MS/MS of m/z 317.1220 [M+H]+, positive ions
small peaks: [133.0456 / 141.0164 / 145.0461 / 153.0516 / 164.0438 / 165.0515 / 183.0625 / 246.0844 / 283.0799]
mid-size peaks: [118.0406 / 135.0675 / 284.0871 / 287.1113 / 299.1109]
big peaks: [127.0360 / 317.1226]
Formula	C16H14F2N4O
Rdbe	11
Smiles	Fc1ccc(C2OCCC2Nc2ncnc3[nH]ccc23)cc1F
Instrument	Bruker timsTOF Pro 2
Collision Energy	20/40/60 eV combined
Ccs	170.7
